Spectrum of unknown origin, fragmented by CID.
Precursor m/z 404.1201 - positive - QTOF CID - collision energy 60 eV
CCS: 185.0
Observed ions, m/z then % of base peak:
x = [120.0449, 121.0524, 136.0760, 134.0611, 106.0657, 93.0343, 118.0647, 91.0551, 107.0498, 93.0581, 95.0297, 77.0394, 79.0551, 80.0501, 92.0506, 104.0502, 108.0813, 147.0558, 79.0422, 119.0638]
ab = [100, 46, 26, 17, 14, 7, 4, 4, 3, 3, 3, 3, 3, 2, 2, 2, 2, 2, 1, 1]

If [M+H]+ is correct, the neutral compound is 404.1201 - 1.0073 = 403.1128 Da.
Mass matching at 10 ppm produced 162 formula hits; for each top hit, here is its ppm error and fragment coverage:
C13H13F4N9O2 0.0 ppm, 100%
C23H15F2N3O2 -1.0 ppm, 100%
C18H16ClF2N7 +1.1 ppm, 100%
C26H14FN3O +1.8 ppm, 100%
C18H18FN5O3S +3.4 ppm, 100%
While C18H18FN5O3S and C13H13F4N9O2 explain an equal share of the peaks, the assignment goes to C18H18FN5O3S (+3.4 ppm, RDBE 12).
Peak-by-peak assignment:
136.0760 C8H10NO+, loss of C10H9FN4O2S
120.0449 C7H6NO+, loss of C11H13FN4O2S
118.0647 C8H8N+, loss of C10H11FN4O3S
95.0297 C6H4F+, loss of C12H15N5O3S
Solution: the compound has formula C18H18FN5O3S and SMILES COc1ccccc1N(Cc1nnnn1C1CC1)S(=O)(=O)c1ccc(F)cc1.
